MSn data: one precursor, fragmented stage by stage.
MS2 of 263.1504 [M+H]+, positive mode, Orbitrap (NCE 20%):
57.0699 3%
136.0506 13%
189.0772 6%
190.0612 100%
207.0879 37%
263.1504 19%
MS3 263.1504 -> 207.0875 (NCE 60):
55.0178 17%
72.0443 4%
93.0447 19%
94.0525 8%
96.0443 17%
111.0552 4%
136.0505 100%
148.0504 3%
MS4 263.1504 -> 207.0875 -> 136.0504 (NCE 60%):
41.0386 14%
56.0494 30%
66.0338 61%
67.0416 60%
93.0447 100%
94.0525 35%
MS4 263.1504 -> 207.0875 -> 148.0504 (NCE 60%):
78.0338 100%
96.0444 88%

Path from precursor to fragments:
C13H19N4O2+ -(C4H8)-> C9H11N4O2+ -(C3H5NO)-> C6H6N3O+
C13H19N4O2+ -(C4H8)-> C9H11N4O2+ -(C2H5NO)-> C7H6N3O+
Identify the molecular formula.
C13H18N4O2
What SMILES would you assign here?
CC(C)(C)NC(=O)CCn1nc2ccccn2c1=O
